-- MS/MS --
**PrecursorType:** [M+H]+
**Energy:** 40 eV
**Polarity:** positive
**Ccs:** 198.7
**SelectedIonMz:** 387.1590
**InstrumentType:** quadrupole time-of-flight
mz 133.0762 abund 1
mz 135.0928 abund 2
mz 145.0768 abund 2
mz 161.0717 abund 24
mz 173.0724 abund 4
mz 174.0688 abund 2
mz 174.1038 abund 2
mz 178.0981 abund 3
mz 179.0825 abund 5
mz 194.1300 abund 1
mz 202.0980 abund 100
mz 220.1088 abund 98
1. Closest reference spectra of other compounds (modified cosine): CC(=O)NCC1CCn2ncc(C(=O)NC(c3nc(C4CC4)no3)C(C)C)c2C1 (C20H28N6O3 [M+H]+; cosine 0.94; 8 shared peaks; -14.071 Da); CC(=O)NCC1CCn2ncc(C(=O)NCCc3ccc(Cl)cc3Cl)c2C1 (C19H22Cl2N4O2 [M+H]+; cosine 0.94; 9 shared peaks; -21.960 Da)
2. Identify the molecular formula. C20H23ClN4O2
3. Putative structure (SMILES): CC(=O)NCC1CCn2ncc(C(=O)NC3CC3c3ccc(Cl)cc3)c2C1
